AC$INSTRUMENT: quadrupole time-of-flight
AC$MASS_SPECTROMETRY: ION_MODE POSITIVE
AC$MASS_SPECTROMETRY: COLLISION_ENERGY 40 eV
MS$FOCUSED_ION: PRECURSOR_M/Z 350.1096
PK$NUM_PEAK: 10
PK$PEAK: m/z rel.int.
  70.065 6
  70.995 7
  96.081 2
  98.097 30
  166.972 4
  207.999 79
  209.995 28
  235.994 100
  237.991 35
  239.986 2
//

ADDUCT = [M+H]+
NEUTRAL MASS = 349.1016
FORMULA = C17H20ClN3OS
FRAGMENTS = 235.994 C11H7ClNOS+; 207.999 C10H7ClNS+; 98.097 C6H12N+
SMILES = Cc1nc(-c2ccccc2Cl)sc1C(=O)NC1CCN(C)CC1
